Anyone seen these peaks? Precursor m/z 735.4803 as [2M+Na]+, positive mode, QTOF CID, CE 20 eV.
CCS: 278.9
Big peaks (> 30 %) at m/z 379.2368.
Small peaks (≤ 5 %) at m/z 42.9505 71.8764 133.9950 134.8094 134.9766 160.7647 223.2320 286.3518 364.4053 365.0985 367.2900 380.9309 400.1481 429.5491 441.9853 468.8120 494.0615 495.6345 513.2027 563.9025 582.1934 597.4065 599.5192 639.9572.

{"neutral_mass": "356.2464", "formula": "C22H32N2O2", "fragments": "379.2368 C22H32N2NaO2+", "smiles": "COC1(CC(=O)N2CC3(CCN(Cc4cc(C)cc(C)c4)C3)C2)CCC1", "name": "1-{6-[(3,5-dimethylphenyl)methyl]-2,6-diazaspiro[3.4]octan-2-yl}-2-(1-methoxycyclobutyl)ethan-1-one"}
